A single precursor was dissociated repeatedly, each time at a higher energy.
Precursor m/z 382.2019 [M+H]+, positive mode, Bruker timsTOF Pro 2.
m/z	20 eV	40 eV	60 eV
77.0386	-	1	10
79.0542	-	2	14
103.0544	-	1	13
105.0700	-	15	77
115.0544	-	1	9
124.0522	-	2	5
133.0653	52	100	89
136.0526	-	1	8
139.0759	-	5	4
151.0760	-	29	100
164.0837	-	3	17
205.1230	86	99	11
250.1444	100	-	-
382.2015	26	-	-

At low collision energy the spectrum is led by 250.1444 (C14H20NO3+); at high energy, 151.0760 (C9H11O2+) takes over.
Peak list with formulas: 250.1444 C14H20NO3+; 205.1230 C13H17O2+; 164.0837 C10H12O2+; 151.0760 C9H11O2+; 133.0653 C9H9O+; 105.0700 C8H9+; 103.0544 C8H7+; 79.0542 C6H7+. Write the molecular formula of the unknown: C23H27NO4. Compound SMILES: COc1ccc(C2(C(=O)NC3CCc4c(O)cccc43)CCCC2)cc1OC.
